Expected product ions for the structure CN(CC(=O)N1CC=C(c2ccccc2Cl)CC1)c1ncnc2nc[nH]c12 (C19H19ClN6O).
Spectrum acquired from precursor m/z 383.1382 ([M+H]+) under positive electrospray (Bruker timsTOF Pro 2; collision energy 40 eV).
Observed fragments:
strong (>30%): 162.0782
medium (5-30%): 190.0731 219.0998 383.1395
weak (<5%): 135.0679 148.0622
Ion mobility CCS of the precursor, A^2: 192.2
